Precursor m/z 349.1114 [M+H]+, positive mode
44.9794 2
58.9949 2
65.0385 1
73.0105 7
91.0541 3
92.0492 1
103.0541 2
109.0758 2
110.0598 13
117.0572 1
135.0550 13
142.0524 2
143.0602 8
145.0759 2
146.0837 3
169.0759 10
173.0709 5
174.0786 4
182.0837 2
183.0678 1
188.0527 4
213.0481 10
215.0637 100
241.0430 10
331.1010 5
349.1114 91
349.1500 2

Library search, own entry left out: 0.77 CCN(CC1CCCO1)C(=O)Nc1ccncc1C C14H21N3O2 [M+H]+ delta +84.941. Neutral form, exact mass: 348.1045. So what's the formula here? C19H16N4OS. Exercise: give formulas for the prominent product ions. 241.0430 C13H9N2OS+, 215.0637 C12H11N2S+, 135.0550 C7H7N2O+. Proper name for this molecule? SDCCGSBI-0133601.P001. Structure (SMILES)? Cc1ccnc(NC(=O)c2sc3nc(-c4ccccc4)cn3c2C)c1. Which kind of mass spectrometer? Orbitrap ID-X. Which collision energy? stepped or merged NCE 20/30/60.
